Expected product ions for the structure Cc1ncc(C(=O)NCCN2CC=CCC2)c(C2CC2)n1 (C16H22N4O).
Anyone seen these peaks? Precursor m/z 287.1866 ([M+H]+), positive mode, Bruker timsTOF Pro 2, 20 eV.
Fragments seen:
+ (below 5%) at m/z 110.097 [C7H12N+]	84.082 [C5H10N+].
++ (5-30%) at m/z 161.072 [C9H9N2O+]	233.140 [C12H17N4O+].
+++ (above 30% of base peak) at m/z 204.114 [C11H14N3O+]	287.187 [C16H23N4O+].
CCS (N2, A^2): 173.6
